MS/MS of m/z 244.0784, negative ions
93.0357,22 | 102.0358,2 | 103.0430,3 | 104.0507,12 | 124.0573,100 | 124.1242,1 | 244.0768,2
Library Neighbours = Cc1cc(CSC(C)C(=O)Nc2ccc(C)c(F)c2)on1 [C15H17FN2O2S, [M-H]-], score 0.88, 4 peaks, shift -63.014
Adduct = [M-H]-
Neutral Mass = 245.0852
Formula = C14H12FNO2
Precursor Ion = C14H11FNO2-
Fragments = 124.0573 C7H7FN-; 104.0507 C7H6N-; 103.0430 C7H5N-
Groups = amide; phenol; benzene ring; aryl fluoride
Smiles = Cc1ccc(NC(=O)c2ccccc2O)cc1F
Name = N-(3-fluoro-4-methylphenyl)-2-hydroxybenzamide
Instrument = Bruker timsTOF Pro 2
Collision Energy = 40 eV
Ccs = 152.3
